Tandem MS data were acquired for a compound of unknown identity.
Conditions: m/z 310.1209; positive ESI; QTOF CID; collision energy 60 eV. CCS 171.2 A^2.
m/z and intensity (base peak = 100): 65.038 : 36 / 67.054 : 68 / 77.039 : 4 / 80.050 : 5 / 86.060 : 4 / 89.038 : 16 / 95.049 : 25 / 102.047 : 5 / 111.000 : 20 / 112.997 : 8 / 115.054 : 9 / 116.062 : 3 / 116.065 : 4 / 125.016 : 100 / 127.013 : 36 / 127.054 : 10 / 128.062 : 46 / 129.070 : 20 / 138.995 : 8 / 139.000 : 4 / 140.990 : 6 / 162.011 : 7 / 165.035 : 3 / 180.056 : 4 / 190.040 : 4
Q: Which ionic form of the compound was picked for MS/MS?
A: [M+H]+
Q: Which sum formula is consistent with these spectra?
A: C16H20ClNO3
Q: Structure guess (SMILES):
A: CC1(O)CC(C(=O)N2CCC(O)C2c2ccc(Cl)cc2)C1
